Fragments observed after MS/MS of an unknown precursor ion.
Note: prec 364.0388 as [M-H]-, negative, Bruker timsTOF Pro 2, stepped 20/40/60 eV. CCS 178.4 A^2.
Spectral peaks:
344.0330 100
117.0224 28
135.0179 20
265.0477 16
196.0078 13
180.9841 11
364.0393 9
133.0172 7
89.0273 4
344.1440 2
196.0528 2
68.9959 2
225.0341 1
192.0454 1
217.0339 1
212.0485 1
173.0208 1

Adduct [M-H]- -> M = 364.0388 + 1.0073 = 365.0461 Da
10 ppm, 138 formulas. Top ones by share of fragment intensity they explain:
C13H11F4N3O3S +1.0 ppm, 98%
C11H13F6N3S2 +1.6 ppm, 99%
C10H12F5N3O4S -2.2 ppm, 99%
C9H10F3N9S2 +2.2 ppm, 99%
C12H10F3N3O7 -2.8 ppm, 99%
Product-ion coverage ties C13H11F4N3O3S with C11H13F6N3S2; formula assigned as C13H11F4N3O3S (+1.0 ppm, RDBE 8).
How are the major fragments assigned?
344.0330 C13H9F3N3O3S-, loss of hydrogen fluoride (FH)
196.0078 C8H6NO3S-, loss of C5H4F4N2
180.9841 C7H3NO3S-, loss of C6H7F4N2
135.0179 C4H2F3N2-, loss of C9H8FNO3S
117.0224 C7H3NO-, loss of C6H7F4N2O2S
Note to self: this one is CS(=O)(=O)c1ccc(F)c(NC(=O)Cn2ccc(C(F)(F)F)n2)c1, C13H11F4N3O3S.
